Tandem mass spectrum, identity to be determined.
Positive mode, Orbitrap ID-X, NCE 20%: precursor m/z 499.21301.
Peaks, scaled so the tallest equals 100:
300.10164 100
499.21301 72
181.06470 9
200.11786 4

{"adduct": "[M+H]+", "formula": "C32H26N4O2", "smiles": "c1ccc(C(=O)Nc2ccc(C(=O)N3CCc4[nH]c(C)nc4-c4ccccc43)cc2)c(-c2ccccc2)c1", "name": "Conivaptan"}
